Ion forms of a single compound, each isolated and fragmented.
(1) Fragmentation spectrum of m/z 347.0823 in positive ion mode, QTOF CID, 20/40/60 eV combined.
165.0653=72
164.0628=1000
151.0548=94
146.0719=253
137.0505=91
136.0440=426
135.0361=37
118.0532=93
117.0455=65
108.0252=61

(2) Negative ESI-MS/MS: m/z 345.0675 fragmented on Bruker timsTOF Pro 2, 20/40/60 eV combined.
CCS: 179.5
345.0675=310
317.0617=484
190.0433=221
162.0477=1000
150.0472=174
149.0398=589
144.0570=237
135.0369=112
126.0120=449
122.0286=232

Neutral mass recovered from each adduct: 346.0750 from 347.0823 as [M+H]+, 346.0748 from 345.0675 as [M-H]-.
Which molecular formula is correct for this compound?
C15H12ClFN6O
Note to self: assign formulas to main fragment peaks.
from the [M+H]+ precursor, 136.0440 C7H5FN2+, 135.0361 C7H4FN2+, 108.0252 C6H3FN+
Structural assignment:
O=C(CNc1cc(-n2cnnn2)ccc1F)Nc1ccccc1Cl
